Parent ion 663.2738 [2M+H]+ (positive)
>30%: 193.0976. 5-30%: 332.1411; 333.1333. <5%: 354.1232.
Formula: C17H18FN3O3
Precursor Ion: C34H37F2N6O6+
Smiles: CC(Nc1cccc(NC(=O)CO)c1)C(=O)Nc1cccc(F)c1
Instrument: Bruker timsTOF Pro 2
Collision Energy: 40 eV
Ccs: 246.1
